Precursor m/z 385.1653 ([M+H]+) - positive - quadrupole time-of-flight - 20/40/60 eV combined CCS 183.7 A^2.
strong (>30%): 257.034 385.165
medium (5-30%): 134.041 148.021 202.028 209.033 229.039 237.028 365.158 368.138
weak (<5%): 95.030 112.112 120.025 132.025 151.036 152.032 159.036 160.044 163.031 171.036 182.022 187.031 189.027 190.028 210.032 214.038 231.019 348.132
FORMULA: C18H20F4N4O
GROUPS: amide; primary amine; benzene ring; piperidine; pyrazole; trifluoromethyl; aryl fluoride
SMILES: CC1(CN)CCN(C(=O)c2cnn(-c3ccccc3F)c2C(F)(F)F)CC1
NAME: 1-{1-[1-(2-fluorophenyl)-5-(trifluoromethyl)-1H-pyrazole-4-carbonyl]-4-methylpiperidin-4-yl}methanamine
